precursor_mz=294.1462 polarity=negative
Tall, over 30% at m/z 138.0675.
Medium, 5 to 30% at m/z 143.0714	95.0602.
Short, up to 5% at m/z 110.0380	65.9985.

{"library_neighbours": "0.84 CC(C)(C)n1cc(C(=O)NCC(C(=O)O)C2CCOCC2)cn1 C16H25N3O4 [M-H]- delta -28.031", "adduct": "[M-H]-", "formula": "C14H21N3O4", "fragments": "143.0714 C7H11O3-, 138.0675 C6H8N3O-, 95.0602 C5H7N2-", "groups": "carboxylic acid, amide, pyrazole", "smiles": "CCn1cc(C(=O)NCC(C(=O)O)C2CCOCC2)cn1", "name": "3-[(1-ethyl-1H-pyrazol-4-yl)formamido]-2-(oxan-4-yl)propanoic acid", "instrument": "Bruker timsTOF Pro 2", "collision_energy": "40 eV", "ccs": "175.6"}
